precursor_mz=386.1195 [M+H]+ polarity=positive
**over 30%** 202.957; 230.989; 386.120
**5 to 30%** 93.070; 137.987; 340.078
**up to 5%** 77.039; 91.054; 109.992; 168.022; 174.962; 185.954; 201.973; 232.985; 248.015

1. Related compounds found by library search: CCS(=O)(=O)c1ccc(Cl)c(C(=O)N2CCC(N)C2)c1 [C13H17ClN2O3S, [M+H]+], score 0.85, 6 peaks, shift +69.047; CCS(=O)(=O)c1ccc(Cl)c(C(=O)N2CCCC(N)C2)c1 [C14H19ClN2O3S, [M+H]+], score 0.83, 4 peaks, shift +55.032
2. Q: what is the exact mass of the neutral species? 385.1115
3. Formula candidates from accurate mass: C18H24ClNO4S (+2.0 ppm), C16H15N7O5 (-3.2 ppm), C24H19NO2S (-3.7 ppm), C19H14F3N5O (-7.3 ppm); 129 CHNOPSFCl formulas within 10 ppm
4. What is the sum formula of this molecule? C18H24ClNO4S
5. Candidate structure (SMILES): CCOC1CC2(CCN(C(=O)c3cc(S(=O)(=O)CC)ccc3Cl)C2)C1
6. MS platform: Bruker timsTOF Pro 2
7. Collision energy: stepped 20/40/60 eV
8. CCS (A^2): 196.1
